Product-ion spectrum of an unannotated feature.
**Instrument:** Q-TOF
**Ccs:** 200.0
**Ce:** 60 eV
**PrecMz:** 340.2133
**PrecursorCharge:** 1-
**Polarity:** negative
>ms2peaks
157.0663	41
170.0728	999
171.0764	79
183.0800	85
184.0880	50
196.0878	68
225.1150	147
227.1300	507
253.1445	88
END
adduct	[M-H]-
formula	C19H27N5O
groups	amide; tertiary amine; benzene ring; piperidine
smiles	CC(C)NC(=O)C(C)N1CCC(c2nc(-c3ccccc3)n[nH]2)CC1
